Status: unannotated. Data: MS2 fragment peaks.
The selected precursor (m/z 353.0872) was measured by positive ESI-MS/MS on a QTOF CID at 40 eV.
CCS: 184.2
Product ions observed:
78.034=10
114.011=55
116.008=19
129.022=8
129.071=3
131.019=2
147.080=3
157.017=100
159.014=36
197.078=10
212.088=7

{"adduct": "[M+H]+", "neutral_mass": "352.0790", "precursor_ion": "C17H16ClF2N2O2+", "fragments": "212.088 C11H12F2NO+, 197.078 C11H11F2O+, 157.017 C6H6ClN2O+, 129.022 C5H6ClN2+, 114.011 C5H5ClN+, 78.034 C5H4N+", "formula": "C17H15ClF2N2O2", "rdbe": "10", "groups": "amide; benzene ring; pyridine; aryl chloride", "smiles": "O=C(NC1CCCc2cc(OC(F)F)ccc21)c1ccncc1Cl"}
